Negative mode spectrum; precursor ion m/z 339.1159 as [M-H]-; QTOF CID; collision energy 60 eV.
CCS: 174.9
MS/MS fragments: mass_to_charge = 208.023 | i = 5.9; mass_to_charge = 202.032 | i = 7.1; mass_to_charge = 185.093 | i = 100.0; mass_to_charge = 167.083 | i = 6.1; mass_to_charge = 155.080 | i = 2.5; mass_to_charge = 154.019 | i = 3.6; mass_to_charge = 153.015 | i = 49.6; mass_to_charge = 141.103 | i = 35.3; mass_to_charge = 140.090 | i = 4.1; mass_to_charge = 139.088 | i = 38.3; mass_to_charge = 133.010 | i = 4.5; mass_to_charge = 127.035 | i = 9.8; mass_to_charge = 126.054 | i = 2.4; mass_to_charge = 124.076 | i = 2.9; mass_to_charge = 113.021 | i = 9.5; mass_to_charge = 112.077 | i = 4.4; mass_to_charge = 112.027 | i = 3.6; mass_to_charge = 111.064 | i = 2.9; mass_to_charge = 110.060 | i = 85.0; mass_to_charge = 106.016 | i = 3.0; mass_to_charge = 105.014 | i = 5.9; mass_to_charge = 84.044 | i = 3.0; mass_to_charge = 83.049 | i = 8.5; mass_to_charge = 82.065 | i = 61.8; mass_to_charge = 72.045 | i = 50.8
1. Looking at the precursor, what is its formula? C16H17F2N2O4-
2. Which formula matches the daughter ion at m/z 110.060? C6H8NO-
3. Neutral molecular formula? C16H18F2N2O4
4. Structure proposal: CNC(=O)C1CCC(C(=O)O)N(C(=O)Cc2cccc(F)c2F)C1
